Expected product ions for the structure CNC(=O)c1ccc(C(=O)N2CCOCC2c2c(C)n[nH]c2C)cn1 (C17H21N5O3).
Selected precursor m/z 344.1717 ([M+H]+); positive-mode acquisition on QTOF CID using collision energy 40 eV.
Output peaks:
163.051 100 C8H7N2O2+
200.082 62 C11H10N3O+
139.087 39 C7H11N2O+
172.087 38 C10H10N3+
206.093 29 C10H12N3O2+
106.030 17 C6H4NO+
123.056 16 C6H7N2O+
135.056 16 C7H7N2O+
123.092 14 C7H11N2+
241.109 14 C13H13N4O+
147.056 14 C8H7N2O+
132.069 13 C8H8N2+
